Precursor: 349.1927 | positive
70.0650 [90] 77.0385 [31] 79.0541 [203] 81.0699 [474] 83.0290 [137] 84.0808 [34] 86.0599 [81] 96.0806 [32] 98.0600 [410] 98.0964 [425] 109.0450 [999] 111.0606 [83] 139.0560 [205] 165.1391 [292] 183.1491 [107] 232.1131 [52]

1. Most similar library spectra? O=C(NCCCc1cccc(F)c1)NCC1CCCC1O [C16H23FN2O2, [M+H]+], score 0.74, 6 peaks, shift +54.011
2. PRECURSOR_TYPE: [M+H]+
3. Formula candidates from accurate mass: C19H25FN2O3 (+1.4 ppm), C17H27F3N2S (+2.1 ppm), C14H26ClFN6O (+3.9 ppm), C19H28N2O2S (-5.0 ppm), C19H25F5 (-6.4 ppm); 40 CHNOPSFCl formulas within 10 ppm
4. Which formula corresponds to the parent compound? C19H25FN2O3
5. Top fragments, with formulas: 165.1391 C10H17N2+; 109.0450 C7H6F+; 98.0964 C6H12N+; 98.0600 C5H8NO+; 81.0699 C6H9+
6. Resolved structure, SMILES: C(=O)(Cc1cc(F)ccc1OC)N1CCCCC1CN1CCCC1=O
7. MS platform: Bruker timsTOF Pro 2
8. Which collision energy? 60 eV
9. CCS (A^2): 180.4
